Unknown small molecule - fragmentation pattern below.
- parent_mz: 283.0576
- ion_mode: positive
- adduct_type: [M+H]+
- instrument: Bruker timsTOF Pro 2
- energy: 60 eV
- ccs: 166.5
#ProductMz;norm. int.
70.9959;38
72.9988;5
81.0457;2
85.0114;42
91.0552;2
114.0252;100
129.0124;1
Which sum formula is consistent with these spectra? C12H14N2O2S2. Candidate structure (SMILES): O=S(=O)(Cc1snnc1C)c1ccc(C)c(C)c1.
